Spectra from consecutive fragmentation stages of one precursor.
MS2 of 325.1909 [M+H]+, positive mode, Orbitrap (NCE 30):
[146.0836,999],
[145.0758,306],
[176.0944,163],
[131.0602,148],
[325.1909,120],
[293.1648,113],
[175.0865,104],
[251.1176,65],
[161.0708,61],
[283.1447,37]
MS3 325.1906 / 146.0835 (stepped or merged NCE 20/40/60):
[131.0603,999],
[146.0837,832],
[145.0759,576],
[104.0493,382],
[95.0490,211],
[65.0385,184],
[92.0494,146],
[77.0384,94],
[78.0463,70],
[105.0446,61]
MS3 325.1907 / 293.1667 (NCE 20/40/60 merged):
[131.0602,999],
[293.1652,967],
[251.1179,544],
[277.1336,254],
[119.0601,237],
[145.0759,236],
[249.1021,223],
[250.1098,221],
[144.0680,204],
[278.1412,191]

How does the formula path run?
C20H25N2O2+, minus C11H15O2 gives C9H10N2+
C20H25N2O2+, minus CH4O gives C19H21N2O+
{"formula": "C20H24N2O2", "smiles": "COCn1c(COc2cc(C)ccc2C(C)C)nc2ccccc21", "name": "2-[(2-isopropyl-5-methylphenoxy)methyl]-1-(methoxymethyl)-1H-benzimidazole"}
